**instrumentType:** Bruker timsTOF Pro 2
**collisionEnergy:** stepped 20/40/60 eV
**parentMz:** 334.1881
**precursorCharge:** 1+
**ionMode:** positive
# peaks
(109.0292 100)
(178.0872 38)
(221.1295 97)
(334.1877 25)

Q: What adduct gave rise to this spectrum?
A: [M+H]+
Q: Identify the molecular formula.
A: C16H23N5O3
Q: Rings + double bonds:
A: 8
Q: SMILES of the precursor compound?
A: O=C(NC1CCN(Cc2nc(N(C)C)no2)CC1)c1ccoc1C
